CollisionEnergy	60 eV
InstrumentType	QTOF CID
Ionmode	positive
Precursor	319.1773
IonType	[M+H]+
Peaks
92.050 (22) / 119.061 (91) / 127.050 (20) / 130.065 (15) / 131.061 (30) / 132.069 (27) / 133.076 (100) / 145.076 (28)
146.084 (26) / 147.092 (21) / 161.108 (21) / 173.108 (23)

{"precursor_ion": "C16H23N4O3+", "formula": "C16H22N4O3", "rdbe": "8", "smiles": "O=C(CNc1ccccc1N1CCC(O)CC1)N1CCNC1=O"}
